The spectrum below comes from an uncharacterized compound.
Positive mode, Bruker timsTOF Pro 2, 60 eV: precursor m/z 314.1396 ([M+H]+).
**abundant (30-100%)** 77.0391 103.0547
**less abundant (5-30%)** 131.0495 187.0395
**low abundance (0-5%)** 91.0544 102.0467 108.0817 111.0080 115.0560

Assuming [M+H]+, what neutral mass results? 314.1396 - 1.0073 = 313.1323 Da.
Within 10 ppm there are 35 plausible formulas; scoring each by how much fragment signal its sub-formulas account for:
C11H19N7O2S +0.7 ppm, 100%
C18H19NO4 +2.9 ppm, 100%
C16H21F2NOS +3.6 ppm, 100%
C13H20ClN5O2 +5.7 ppm, 100%
Tied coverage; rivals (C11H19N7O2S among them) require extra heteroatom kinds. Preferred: C18H19NO4, +2.9 ppm, RDBE 10.
Key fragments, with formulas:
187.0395 C11H7O3+, loss of C7H13NO
131.0495 C9H7O+, loss of C9H13NO3
111.0080 C5H3O3+, loss of C13H17NO
77.0391 C6H5+, loss of C12H15NO4; phenyl
The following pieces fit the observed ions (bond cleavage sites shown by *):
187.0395 *C(=O)c1ccc(Oc2ccccc2)o1
111.0080 *Oc1ccc(C(*)=O)o1
77.0391 *c1ccccc1
Solution: 3-cyclopropyl-1-(5-phenoxyfuran-2-carbonyl)pyrrolidin-3-ol (C18H19NO4), SMILES C1(C2(O)CCN(C(=O)c3ccc(Oc4ccccc4)o3)C2)CC1.
